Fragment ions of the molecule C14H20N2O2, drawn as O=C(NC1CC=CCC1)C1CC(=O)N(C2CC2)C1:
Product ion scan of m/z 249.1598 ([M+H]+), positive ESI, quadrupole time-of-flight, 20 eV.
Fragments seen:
mzs <- c(70.066, 81.070, 100.040, 140.071, 169.098, 180.103, 220.134, 249.160)
intensities <- c(0.52, 0.37, 0.12, 0.27, 0.64, 0.42, 0.31, 1.00)
annotation <- c("C4H8N+", "C6H9+", "C4H6NO2+", "C7H10NO2+", "C8H13N2O2+", "C10H14NO2+", "C13H18NO2+", "C14H21N2O2+")
CCS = 162.8
